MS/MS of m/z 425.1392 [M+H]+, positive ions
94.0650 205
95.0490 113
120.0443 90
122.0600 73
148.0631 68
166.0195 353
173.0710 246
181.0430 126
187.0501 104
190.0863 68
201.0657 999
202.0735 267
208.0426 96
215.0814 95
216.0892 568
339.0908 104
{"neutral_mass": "424.1318", "formula": "C20H20N6O3S", "class": "Triazoles", "smiles": "COc1cc(OC)cc(-n2nnc(-c3nsc(Nc4ccccc4OC)n3)c2C)c1", "instrument": "Orbitrap ID-X", "collision_energy": "NCE 60%"}
